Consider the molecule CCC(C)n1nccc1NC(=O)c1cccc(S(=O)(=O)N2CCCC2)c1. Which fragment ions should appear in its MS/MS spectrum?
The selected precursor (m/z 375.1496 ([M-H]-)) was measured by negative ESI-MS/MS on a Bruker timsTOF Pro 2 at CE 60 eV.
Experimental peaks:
- Medium (5-30%): 63.9626, 64.9699, 212.0839
- Tall (above 30% of base peak): 108.0206, 134.0282, 185.0594, 198.0662, 241.1223
Collision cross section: 189.8
